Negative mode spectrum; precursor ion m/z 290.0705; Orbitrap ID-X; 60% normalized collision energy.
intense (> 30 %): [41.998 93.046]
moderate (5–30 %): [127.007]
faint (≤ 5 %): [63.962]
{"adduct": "[M-H]-", "formula": "C14H14ClN3O2", "name": "5-(4-CHLORO-2-METHOXYBENZOYL)-4,5,6,7-TETRAHYDRO-1H-IMIDAZO[4,5-C]PYRIDINE", "smiles": "COc1cc(Cl)ccc1C(=O)N1CCc2nc[nH]c2C1"}
